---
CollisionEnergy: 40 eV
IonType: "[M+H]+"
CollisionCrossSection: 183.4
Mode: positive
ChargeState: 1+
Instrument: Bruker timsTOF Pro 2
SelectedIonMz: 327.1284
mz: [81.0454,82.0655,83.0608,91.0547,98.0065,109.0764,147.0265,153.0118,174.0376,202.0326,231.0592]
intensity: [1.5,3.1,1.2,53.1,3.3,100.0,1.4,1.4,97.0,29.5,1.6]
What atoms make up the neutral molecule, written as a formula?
C17H18N4OS
Annotated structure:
Cn1nccc1CCNC(=O)c1cnc(Cc2ccccc2)s1
Name:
2-benzyl-N-[2-(1-methyl-1H-pyrazol-5-yl)ethyl]-1,3-thiazole-5-carboxamide
